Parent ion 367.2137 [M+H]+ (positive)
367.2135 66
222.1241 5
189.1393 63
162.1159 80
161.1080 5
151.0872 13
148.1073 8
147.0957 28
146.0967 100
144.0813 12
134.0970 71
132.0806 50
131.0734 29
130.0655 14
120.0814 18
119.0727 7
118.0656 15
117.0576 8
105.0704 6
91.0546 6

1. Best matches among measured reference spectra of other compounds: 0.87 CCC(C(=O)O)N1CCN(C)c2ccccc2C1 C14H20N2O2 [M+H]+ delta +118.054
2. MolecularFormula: C21H26N4O2
3. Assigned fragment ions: 189.1393 C12H17N2+; 162.1159 C10H14N2+; 146.0967 C10H12N+; 134.0970 C9H12N+; 132.0806 C9H10N+
4. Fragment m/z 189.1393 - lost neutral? C9H10N2O2
5. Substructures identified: amide; tertiary amine; aniline nitrogen; benzene ring
6. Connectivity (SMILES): CNC(=O)c1cccc(NC(=O)C(C)N2CCN(C)c3ccccc3C2)c1
7. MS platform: Bruker timsTOF Pro 2
8. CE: stepped 20/40/60 eV
9. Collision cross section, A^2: 190.3
